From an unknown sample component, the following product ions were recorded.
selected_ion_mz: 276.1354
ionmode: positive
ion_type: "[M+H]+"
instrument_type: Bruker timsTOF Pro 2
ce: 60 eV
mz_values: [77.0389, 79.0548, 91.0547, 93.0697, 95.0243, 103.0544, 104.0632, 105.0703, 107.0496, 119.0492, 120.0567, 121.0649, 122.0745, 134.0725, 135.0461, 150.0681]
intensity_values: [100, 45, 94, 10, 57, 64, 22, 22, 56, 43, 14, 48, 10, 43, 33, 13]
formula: C14H17N3O3
smiles: COc1ccc(CCNC(=O)c2cc[nH]n2)cc1OC
